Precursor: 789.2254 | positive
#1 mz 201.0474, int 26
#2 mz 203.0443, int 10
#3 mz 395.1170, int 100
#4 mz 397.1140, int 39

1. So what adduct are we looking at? [2M+H]+
2. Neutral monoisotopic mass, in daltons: 394.1084
3. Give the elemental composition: C22H19ClN2O3
4. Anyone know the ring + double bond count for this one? 14
5. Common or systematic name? 4-({[(4-chlorophenyl)(phenyl)methyl]carbamoyl}methoxy)benzamide
6. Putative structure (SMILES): NC(=O)c1ccc(OCC(=O)NC(c2ccccc2)c2ccc(Cl)cc2)cc1
7. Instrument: Bruker timsTOF Pro 2
8. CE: 20 eV
9. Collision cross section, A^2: 278.9
